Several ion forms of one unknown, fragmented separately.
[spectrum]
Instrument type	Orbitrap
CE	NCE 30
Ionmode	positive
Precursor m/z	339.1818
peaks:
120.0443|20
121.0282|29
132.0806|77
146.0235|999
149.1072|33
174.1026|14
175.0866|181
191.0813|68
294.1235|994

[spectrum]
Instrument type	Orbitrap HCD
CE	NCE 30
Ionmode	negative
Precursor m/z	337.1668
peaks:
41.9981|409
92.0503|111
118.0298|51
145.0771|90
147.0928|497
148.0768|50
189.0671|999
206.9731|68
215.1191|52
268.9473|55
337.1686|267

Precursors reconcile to 338.1745 from 339.1818 as [M+H]+; 338.1741 from 337.1668 as [M-H]-.
Neutral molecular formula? C19H22N4O2. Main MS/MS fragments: from the [M-H]- precursor, 189.0671 C10H9N2O2-, 147.0928 C9H11N2-, 145.0771 C9H9N2-, 92.0503 C6H6N-, 41.9981 CNO-. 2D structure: CCNC(=O)c1ccc(NC(=O)N2CCCC2c2cccnc2)cc1.
